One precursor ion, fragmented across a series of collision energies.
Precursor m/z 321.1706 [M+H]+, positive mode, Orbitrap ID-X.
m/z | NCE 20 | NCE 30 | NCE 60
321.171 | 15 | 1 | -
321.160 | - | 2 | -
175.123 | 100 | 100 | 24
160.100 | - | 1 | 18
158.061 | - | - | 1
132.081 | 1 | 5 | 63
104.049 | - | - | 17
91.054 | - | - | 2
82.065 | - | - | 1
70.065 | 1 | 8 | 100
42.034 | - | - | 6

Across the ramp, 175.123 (C11H15N2+) is the base peak at the low end and 70.065 (C4H8N+) at the high end.
{"formula": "C19H20N4O", "smiles": "c1ccc(-c2nnc(CN3CCN(c4ccccc4)CC3)o2)cc1"}
